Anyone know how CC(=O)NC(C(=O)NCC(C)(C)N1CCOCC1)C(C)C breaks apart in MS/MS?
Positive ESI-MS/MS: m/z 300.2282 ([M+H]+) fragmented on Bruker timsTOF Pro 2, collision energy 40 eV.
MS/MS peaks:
large (over 30%): 114.0919, 72.0814
medium (5 to 30%): 142.0870, 88.0761
small (up to 5%): 171.1495, 142.1234, 100.0763
Collision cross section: 166.0
